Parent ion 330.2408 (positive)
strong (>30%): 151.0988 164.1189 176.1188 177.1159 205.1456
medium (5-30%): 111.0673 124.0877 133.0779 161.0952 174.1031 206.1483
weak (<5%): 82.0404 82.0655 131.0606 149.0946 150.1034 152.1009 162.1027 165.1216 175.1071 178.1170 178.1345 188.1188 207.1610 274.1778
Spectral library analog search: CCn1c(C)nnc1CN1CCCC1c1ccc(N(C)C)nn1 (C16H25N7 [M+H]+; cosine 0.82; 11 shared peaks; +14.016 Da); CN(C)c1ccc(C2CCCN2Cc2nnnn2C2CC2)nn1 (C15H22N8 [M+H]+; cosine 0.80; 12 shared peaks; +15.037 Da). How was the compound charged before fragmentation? [M+H]+. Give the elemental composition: C17H27N7. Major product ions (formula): 205.1456 C11H17N4+; 177.1159 C9H13N4+; 176.1188 C10H14N3+; 174.1031 C10H12N3+; 164.1189 C9H14N3+; 151.0988 C7H11N4+; 124.0877 C6H10N3+; 111.0673 C4H7N4+. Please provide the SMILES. CN(C)c1ccc(C2CCCN2Cc2ncnn2C(C)(C)C)nn1. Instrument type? Bruker timsTOF Pro 2. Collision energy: 40 eV. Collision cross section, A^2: 182.5.
